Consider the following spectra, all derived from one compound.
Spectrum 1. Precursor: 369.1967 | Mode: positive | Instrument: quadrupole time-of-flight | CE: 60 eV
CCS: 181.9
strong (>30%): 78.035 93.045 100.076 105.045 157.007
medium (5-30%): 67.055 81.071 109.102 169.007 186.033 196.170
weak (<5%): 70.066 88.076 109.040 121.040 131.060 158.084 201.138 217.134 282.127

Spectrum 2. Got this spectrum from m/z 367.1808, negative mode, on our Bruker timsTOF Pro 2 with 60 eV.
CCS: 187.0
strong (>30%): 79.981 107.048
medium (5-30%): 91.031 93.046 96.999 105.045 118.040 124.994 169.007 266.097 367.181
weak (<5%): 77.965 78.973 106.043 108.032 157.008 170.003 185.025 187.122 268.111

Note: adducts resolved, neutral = 368.1894 from 369.1967 as [M+H]+; 368.1881 from 367.1808 as [M-H]-.
{"formula": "C17H28N4O3S", "fragments": "from the [M-H]- precursor, 266.097 C12H16N3O2S-; 169.007 C6H5N2O2S-; 107.048 C7H7O-; 91.031 C5H3N2-; 79.981 H2NO2S-", "smiles": "NS(=O)(=O)c1cccnc1NCC1(CN2CCOCC2)CCCCC1"}
